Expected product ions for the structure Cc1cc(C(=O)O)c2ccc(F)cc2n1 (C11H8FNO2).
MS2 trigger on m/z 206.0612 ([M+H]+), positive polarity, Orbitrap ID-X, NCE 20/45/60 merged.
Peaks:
strong (>30%): 206.061 [C11H9FNO2+]
medium (5-30%): 146.040 [C9H5FN+] 161.063 [C10H8FN+] 162.071 [C10H9FN+] 178.066 [C10H9FNO+]
weak (<5%): 115.054 133.045 135.048 136.056 160.056 [C10H7FN+] 164.051 [C9H7FNO+]
